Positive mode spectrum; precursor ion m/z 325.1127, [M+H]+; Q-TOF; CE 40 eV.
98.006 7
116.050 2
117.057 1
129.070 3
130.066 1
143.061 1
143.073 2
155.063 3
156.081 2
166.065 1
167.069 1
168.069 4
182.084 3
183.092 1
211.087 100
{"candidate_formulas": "C13H19ClF2N2O3 (+0.6 ppm), C16H21ClN2OS (-2.7 ppm), C17H16N4OS (+2.9 ppm), C10H17FN4O7 (-8.3 ppm); 62 CHNOPSFCl formulas within 10 ppm", "formula": "C17H16N4OS", "fragments": "211.087 C13H11N2O+, 168.069 C11H8N2+, 98.006 C4H4NS+", "smiles": "O=C(NCc1nccs1)c1cc(C2CC2)nn1-c1ccccc1", "name": "3-cyclopropyl-1-phenyl-N-[(1,3-thiazol-2-yl)methyl]-1H-pyrazole-5-carboxamide"}
